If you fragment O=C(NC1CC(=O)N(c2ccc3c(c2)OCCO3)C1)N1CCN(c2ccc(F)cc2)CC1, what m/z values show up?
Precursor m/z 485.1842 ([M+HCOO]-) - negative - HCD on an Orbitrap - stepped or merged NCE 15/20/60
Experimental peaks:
mz,intensity,formula
41.9980,11,CNO-
44.9976,31,
110.0403,2,
179.0980,13,
439.1786,100,C23H24FN4O4-
